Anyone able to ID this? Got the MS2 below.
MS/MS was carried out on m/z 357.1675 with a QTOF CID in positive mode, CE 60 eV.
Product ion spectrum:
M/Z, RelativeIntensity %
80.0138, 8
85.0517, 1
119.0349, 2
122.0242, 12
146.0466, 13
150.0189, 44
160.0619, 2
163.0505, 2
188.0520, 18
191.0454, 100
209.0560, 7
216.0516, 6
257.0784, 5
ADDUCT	[M+H]+
FORMULA	C17H20N6O3
SMILES	c1(C)oc2ncn(C)c(=O)c2c1C(=O)Nc1ncn(C2CCCCC2)n1
